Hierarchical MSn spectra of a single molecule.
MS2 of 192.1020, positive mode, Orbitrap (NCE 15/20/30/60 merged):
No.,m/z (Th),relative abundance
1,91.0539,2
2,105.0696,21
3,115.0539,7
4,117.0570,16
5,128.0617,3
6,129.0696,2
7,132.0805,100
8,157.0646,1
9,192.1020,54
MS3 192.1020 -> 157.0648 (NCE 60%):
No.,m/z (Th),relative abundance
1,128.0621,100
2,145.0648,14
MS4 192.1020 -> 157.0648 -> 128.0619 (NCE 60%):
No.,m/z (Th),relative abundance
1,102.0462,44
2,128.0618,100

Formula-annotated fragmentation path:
C11H14NO2+ -(H5NO)-> C11H9O+ -(CHO)-> C10H8+
{"adduct": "[M+H]+", "formula": "C11H13NO2", "smiles": "O=C(O)CC1NCCc2ccccc21"}
